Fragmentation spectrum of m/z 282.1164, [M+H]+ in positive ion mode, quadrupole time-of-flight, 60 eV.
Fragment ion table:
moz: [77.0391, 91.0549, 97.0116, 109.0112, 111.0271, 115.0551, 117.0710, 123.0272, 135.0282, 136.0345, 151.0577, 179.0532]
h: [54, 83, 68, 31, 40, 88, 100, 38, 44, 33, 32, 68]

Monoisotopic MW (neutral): 281.1086. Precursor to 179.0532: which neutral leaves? C4H9NO2. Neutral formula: C14H19NO3S. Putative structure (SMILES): s1cc(C(=O)NCCC(=O)OC)c2c1CC(C)CC2.
